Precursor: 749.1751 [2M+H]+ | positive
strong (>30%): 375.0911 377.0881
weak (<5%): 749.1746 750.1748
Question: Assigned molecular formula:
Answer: C19H16ClFN2O3
Question: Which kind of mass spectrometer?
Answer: Bruker timsTOF Pro 2
Question: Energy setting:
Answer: 20 eV
Question: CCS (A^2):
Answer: 252.2
